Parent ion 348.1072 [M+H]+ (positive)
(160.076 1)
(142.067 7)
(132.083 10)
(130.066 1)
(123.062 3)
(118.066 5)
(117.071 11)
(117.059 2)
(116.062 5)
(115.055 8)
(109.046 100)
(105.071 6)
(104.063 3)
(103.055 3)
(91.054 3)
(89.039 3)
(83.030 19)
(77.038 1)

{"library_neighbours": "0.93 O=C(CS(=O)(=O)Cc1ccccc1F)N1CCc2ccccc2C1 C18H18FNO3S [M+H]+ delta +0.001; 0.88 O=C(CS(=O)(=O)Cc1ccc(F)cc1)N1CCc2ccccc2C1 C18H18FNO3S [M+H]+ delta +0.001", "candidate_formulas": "C18H18FNO3S (+2.2 ppm), C10H15ClFN9O2 (-6.3 ppm), C15H20Cl2FN3O (+9.2 ppm); 83 CHNOPSFCl formulas within 10 ppm", "formula": "C18H18FNO3S", "precursor_ion": "C18H19FNO3S+", "fragments": "116.062 C9H8+; 109.046 C7H6F+; 104.063 C8H8+", "diagnostic_ions": "109.046 = fluorobenzyl; 91.054 = benzyl/tropylium", "smiles": "O=C(CS(=O)(=O)Cc1cccc(F)c1)N1CCc2ccccc2C1", "instrument": "Bruker timsTOF Pro 2", "collision_energy": "60 eV", "ccs": "171.3"}
